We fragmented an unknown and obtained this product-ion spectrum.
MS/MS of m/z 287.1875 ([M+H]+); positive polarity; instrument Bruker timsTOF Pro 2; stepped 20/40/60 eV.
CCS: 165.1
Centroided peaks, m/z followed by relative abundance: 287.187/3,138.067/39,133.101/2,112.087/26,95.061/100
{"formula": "C16H22N4O", "smiles": "Cc1cc(C)cc(CCNC(=O)NCc2nccn2C)c1", "name": "1-[2-(3,5-dimethylphenyl)ethyl]-3-[(1-methyl-1H-imidazol-2-yl)methyl]urea"}
